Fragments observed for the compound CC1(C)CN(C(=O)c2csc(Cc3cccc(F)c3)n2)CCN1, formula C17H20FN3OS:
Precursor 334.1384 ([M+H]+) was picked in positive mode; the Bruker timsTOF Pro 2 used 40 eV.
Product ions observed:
(98.097 2.4) | (109.046 6.4) | (123.002 9.6) | (152.010 7.2) | (192.028 2.0) | (219.039 95.6) | (220.023 100.0) | (238.034 4.0) | (263.065 85.4) | (316.129 3.1) | (317.114 12.7)
CCS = 169.6
